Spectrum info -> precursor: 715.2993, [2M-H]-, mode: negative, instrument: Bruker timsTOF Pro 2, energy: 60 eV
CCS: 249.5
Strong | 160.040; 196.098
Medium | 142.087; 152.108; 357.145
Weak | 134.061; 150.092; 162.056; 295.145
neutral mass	358.1529
formula	C19H22N2O5
smiles	N(C(=O)CCN1C(=O)c2ccc(C)cc2C1=O)C1(C(=O)O)CCCCC1
